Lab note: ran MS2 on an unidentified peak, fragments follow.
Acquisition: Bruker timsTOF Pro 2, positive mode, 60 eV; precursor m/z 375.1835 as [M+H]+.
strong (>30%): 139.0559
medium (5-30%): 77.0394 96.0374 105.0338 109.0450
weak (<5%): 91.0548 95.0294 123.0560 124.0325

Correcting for [M+H]+, the parent compound comes out at 375.1835 - 1.0073 = 374.1762 Da.
Elemental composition C19H23FN4O3 (+2.2 ppm, RDBE 10), picked from 80 formulas within 10 ppm.
Which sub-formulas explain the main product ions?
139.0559 C8H8FO+, loss of C11H16N4O2
109.0450 C7H6F+, loss of C12H18N4O3; fluorobenzyl
105.0338 C7H5O+, loss of C12H19FN4O2
96.0374 C6H5F+, loss of C13H19N4O3
91.0548 C7H7+, loss of C12H17FN4O3; benzyl/tropylium
The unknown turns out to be 3-{4-[(3-fluoro-4-methoxyphenyl)methyl]piperazine-1-carbonyl}-5,6-dimethyl-1,2-dihydropyrazin-2-one; its formula is C19H23FN4O3 and its SMILES is c1(OC)ccc(CN2CCN(C(=O)c3nc(C)c(C)[nH]c3=O)CC2)cc1F.
